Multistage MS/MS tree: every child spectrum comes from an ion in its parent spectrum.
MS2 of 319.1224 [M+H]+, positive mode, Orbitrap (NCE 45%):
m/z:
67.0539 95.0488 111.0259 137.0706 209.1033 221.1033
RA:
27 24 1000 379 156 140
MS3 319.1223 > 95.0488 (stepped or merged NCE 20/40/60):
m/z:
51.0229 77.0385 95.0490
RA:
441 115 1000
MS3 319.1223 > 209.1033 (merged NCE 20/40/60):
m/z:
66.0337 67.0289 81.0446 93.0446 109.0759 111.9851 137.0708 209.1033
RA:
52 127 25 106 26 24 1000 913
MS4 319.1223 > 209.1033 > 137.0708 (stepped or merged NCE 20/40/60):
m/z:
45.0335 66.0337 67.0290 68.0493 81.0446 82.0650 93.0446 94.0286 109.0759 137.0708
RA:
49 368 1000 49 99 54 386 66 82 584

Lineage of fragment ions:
C15H19N4O2S+ -(C6H6S)-> C9H13N4O2+
{"formula": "C15H18N4O2S", "smiles": "O=C(NCCc1cccs1)c1cc(N2CCOCC2)ncn1"}
